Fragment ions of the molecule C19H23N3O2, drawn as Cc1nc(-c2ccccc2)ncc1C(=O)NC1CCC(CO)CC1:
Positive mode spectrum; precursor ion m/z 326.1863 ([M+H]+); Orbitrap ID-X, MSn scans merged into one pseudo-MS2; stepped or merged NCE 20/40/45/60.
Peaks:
MAJOR [>30%]: 94.029 142.065 197.071 214.098
MODERATE [5-30%]: 52.018 53.002 55.054 56.049 66.034 67.018 67.054 70.029 89.038 95.085 104.049 112.039 115.054 169.076 326.186
MINOR [<5%]: 95.049
